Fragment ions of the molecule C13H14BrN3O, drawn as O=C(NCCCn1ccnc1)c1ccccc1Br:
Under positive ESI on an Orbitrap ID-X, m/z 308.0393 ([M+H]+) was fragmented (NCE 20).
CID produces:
                  m/z    relative abundance
              182.944                     5
              240.002                   100
              308.039                    12
